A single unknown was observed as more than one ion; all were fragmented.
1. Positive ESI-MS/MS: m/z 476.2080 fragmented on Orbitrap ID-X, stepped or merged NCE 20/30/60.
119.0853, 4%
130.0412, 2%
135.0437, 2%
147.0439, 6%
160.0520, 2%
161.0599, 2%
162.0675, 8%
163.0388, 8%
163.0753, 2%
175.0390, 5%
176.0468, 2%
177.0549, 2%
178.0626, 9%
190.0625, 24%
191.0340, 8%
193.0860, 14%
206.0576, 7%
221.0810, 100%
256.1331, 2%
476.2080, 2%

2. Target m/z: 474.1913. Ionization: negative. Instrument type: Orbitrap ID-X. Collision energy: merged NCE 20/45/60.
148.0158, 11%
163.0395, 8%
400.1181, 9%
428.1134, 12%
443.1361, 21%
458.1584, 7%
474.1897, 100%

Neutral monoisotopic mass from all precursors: 475.2007 from 476.2080 as [M+H]+; 475.1986 from 474.1913 as [M-H]-.
{"formula": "C28H29NO6", "fragments": "from the [M+H]+ precursor, 221.0810 C12H13O4+; 193.0860 C11H13O3+; 190.0625 C11H10O3+; 178.0626 C10H10O3+; 162.0675 C10H10O2+", "smiles": "c1c(C=CC(=O)Nc2ccc(C=Cc3cc(OC)cc(OC)c3)cc2)cc(OC)c(OC)c1OC", "name": "STAT3-IN-1"}
